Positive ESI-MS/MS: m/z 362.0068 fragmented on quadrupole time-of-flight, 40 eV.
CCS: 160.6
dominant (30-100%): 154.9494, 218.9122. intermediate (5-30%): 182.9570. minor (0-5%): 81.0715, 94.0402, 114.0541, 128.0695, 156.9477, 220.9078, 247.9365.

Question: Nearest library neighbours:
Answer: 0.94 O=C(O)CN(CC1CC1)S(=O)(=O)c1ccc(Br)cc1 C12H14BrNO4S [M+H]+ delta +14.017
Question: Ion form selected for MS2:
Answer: [M+H]+
Question: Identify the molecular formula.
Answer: C13H16BrNO4S
Question: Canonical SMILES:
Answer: O=S(=O)(c1ccccc1Br)N1CCC(C(=O)O)C1CC
